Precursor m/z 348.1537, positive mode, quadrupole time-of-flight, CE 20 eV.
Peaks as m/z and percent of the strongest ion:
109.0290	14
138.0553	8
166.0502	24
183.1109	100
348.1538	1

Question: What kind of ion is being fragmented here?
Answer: [M+H]+
Question: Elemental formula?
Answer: C15H20F3N3O3
Question: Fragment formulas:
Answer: 183.1109 C7H14F3N2+, 166.0502 C8H8NO3+, 138.0553 C7H8NO2+, 109.0290 C6H5O2+
Question: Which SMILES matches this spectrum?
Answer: C1C(C)N(CC(F)(F)F)CCN1C(=O)CNC(=O)c1ccoc1C
Question: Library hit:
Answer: 2-methyl-N-{2-[3-methyl-4-(2,2,2-trifluoroethyl)piperazin-1-yl]-2-oxoethyl}furan-3-carboxamide
